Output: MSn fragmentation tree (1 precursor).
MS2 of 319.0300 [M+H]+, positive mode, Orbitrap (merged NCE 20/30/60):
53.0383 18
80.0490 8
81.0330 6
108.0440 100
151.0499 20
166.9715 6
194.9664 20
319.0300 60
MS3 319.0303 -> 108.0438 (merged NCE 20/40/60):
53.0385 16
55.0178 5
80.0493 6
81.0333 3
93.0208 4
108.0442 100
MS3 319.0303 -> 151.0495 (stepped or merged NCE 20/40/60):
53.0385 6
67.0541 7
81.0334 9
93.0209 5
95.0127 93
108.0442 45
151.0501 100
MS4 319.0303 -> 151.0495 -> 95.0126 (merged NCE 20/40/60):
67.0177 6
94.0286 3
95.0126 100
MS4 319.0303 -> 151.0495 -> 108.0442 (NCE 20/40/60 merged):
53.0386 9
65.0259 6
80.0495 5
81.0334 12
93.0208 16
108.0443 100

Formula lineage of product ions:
C15H12ClN2O2S+ -(C9H6ClNOS)-> C6H6NO+
C15H12ClN2O2S+ -(C8H5ClS)-> C7H7N2O2+ -(C2H4N2)-> C5H3O2+
C15H12ClN2O2S+ -(C8H5ClS)-> C7H7N2O2+ -(CHNO)-> C6H6NO+
FORMULA: C15H11ClN2O2S
NAME: 3-chloro-N'-[1-(2-furyl)ethylidene]-1-benzothiophene-2-carbohydrazide
SMILES: CC(=NNC(=O)c1sc2ccccc2c1Cl)c1ccco1
